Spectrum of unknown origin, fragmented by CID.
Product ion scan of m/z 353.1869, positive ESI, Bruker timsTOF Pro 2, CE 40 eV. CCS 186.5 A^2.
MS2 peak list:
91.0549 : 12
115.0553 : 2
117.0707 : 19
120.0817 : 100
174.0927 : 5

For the [M+H]+ case the neutral comes to 353.1869 - 1.0073 = 352.1796 Da.
Mass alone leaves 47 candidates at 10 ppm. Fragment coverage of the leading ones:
C18H25FN2O4 -0.6 ppm, 100%
C14H24N8OS +0.7 ppm, 100%
C21H24N2O3 +2.6 ppm, 100%
C16H25ClN6O +5.1 ppm, 100%
Tie-break: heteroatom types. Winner C21H24N2O3 (+2.6 ppm, RDBE 11); runner-up C18H25FN2O4 needs more element kinds.
Peak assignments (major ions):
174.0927 C11H12NO+, loss of C10H13NO2
120.0817 C8H10N+, loss of C13H15NO3
117.0707 C9H9+, loss of C12H16N2O3
91.0549 C7H7+, loss of C14H18N2O3; benzyl/tropylium
Annotation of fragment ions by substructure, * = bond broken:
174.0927 *C1CC(=O)N(c2ccc(C)cc2)C1
117.0707 *CC(C*)c1ccccc1
91.0549 *c1ccc(C)cc1
Hence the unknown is Cc1ccc(N2CC(C(=O)NCC(CO)c3ccccc3)CC2=O)cc1, corresponding to C21H24N2O3.
